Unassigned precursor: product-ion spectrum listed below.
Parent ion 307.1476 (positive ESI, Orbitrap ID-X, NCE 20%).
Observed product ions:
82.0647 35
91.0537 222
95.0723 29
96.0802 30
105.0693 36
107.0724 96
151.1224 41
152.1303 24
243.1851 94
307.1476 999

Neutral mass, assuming [M+H-H2O]+: 307.1476 + 17.0033 = 324.1509 Da.
The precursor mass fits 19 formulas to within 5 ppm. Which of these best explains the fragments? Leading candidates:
C16H24N2O3S +0.4 ppm, 100%
C14H18F2N6O -0.4 ppm, 85%
C9H24N8OS2 -1.7 ppm, 85%
C13H25FN2O4S -3.1 ppm, 100%
C13H22F2N2O5 +3.7 ppm, 85%
Tie-break: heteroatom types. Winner C16H24N2O3S (+0.4 ppm, RDBE 6); runner-up C13H25FN2O4S needs more element kinds.
Fragment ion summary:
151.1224 C9H15N2+, loss of C7H8O2S
107.0724 C7H9N+, loss of C9H14NO2S
105.0693 C8H9+, loss of C8H14N2O2S
96.0802 C6H10N+, loss of C10H13NO2S
91.0537 C7H7+, loss of C9H16N2O2S; benzyl/tropylium
82.0647 C5H8N+, loss of C11H15NO2S
Hence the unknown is O=S(=O)(Cc1ccccc1)N1CCN(CC(O)C2CC2)CC1, corresponding to C16H24N2O3S.
